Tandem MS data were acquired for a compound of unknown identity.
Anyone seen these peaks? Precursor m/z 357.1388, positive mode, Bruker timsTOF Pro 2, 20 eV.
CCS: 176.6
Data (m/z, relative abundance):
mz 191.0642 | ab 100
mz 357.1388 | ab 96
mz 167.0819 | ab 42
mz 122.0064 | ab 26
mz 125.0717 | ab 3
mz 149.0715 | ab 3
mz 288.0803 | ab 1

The [M+H]+ assignment implies a neutral mass of 357.1388 - 1.0073 = 356.1315 Da.
Formula: C18H20N4O2S, +2.3 ppm, RDBE 11 (one of 85 candidates at 10 ppm).
Top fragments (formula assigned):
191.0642 C10H11N2S+, loss of C8H10N2O2
167.0819 C8H11N2O2+, loss of C10H10N2S
125.0717 C6H9N2O+, loss of C12H12N2OS
122.0064 C6H4NS+, loss of C12H17N3O2
Q: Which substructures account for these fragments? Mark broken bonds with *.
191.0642 *C1CCN(Cc2cc(C#N)cs2)C1
167.0819 *Oc1ccnc(CNC(C)=O)c1
125.0717 *NCc1cc(O*)ccn1
122.0064 *Cc1cc(C#N)cs1
Record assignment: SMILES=CC(=O)NCc1cc(OC2CCN(Cc3cc(C#N)cs3)C2)ccn1; formula=C18H20N4O2S
